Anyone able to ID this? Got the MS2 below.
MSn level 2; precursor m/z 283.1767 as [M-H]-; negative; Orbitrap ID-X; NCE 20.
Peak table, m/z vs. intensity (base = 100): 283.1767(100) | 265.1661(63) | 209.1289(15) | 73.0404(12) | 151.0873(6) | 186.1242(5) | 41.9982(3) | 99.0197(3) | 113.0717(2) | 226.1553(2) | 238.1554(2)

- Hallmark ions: 41.9982 = cyanate
- Assigned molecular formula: C13H24N4O3
- Can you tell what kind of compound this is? Organic acids and derivatives > Carboxylic acids and derivatives > Amino acids, peptides, and analogues
- What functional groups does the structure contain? amide, secondary amine, pyrrolidine
- Compound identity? Melanostatin
- In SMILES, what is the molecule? CC(C)CC(NC(=O)C1CCCN1)C(=O)NCC(N)=O
